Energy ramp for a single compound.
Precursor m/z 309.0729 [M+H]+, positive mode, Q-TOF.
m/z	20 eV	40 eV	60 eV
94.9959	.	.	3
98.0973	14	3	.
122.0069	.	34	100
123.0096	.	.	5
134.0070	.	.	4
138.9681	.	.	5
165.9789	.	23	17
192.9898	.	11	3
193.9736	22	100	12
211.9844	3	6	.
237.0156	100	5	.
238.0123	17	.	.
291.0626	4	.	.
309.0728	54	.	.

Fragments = 237.0156 C10H9N2OS2+, 193.9736 C8H4NOS2+, 192.9898 C8H5N2S2+, 165.9789 C7H4NS2+, 98.0973 C6H12N+
Formula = C14H16N2O2S2
Smiles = N1(C(=O)c2csc(-c3cccs3)n2)CCOC(C)(C)C1
